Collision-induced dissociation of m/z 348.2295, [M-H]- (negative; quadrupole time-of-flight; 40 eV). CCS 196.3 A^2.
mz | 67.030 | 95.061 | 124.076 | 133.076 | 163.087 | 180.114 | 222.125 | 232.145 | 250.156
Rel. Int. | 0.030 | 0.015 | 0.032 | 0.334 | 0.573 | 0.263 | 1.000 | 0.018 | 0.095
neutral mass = 349.2365
precursor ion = C19H30N3O3-
fragments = 222.125 C11H16N3O2-, 163.087 C9H11N2O-, 133.076 C8H9N2-
formula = C19H31N3O3
rdbe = 6
groups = amide; alcohol; imidazole
smiles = CCn1ccnc1C(NC(=O)CC1(O)CCCCC1)C1CCOCC1
